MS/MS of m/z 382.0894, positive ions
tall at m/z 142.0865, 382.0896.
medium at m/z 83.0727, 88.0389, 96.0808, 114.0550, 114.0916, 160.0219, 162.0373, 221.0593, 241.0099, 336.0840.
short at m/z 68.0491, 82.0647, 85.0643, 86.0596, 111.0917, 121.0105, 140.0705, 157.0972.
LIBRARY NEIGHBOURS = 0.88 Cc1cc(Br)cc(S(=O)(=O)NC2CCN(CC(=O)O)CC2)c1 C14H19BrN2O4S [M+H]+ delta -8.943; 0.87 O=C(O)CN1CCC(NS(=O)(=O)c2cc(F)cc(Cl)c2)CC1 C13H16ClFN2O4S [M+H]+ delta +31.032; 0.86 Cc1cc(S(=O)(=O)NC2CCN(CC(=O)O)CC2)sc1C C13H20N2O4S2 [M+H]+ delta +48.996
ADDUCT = [M+H]+
FORMULA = C16H19N3O4S2
RDBE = 9
SMILES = O=C(O)CN1CCC(NS(=O)(=O)c2csc(-c3ccccc3)n2)CC1
NAME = 2-[4-(2-phenyl-1,3-thiazole-4-sulfonamido)piperidin-1-yl]acetic acid
INSTRUMENT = Bruker timsTOF Pro 2
COLLISION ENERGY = stepped 20/40/60 eV
CCS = 191.8
